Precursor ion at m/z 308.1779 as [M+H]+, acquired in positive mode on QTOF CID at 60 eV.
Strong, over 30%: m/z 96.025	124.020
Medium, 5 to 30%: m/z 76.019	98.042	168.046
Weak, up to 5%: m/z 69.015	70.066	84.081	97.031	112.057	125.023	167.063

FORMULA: C16H22FN3O2
RDBE: 7
SMILES: Fc1cnccc1C(=O)N1CCOC(CN(C)CC2CC2)C1
NAME: (cyclopropylmethyl)({[4-(3-fluoropyridine-4-carbonyl)morpholin-2-yl]methyl})methylamine
